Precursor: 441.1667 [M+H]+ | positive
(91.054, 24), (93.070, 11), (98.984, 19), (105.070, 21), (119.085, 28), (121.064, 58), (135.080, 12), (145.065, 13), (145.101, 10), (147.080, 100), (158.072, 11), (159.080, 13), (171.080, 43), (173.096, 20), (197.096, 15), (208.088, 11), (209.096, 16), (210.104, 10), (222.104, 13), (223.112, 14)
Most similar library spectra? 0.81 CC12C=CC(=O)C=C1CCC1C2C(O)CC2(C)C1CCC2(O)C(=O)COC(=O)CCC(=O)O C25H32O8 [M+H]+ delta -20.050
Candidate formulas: C17H29ClF4O6 (+1.2 ppm), C21H29O8P (-1.3 ppm), C16H27ClF2N6O2S (+4.9 ppm); 118 CHNOPSFCl formulas within 5 ppm
Provide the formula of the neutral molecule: C21H29O8P
Which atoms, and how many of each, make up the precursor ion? C21H30O8P+
Predicted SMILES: CC12C=CC(=O)C=C1CCC1C2C(O)CC2(C)C1CCC2(O)C(=O)COP(=O)(O)O
Any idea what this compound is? Prednisolone phosphate
Instrument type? Orbitrap ID-X
Which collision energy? 60% (normalized)
